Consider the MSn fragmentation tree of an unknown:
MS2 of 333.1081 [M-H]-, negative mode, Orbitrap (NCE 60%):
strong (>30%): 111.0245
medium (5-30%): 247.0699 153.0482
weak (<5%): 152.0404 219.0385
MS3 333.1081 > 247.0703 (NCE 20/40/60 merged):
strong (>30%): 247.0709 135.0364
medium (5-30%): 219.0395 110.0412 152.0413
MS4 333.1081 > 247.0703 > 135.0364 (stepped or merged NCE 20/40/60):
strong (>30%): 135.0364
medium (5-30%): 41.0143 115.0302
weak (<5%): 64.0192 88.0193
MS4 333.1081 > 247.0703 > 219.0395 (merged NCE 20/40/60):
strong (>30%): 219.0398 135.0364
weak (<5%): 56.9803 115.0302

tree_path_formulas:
C17H18FN2O2S- -(C4H6O2)-> C13H12FN2S- -(C2H4)-> C11H8FN2S-
What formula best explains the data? C17H19FN2O2S. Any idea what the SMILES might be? CCC(Oc1ccc(F)cc1)C(=O)Nc1nc2c(s1)CCCC2. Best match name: 2-(4-fluorophenoxy)-N-(4,5,6,7-tetrahydro-1,3-benzothiazol-2-yl)butanamide.
